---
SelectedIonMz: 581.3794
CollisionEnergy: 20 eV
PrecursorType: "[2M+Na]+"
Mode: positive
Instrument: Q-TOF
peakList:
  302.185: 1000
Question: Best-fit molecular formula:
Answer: C15H25N3O2
Question: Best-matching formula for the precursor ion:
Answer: C30H50N6NaO4+
Question: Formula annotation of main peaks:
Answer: 302.185 C15H25N3NaO2+
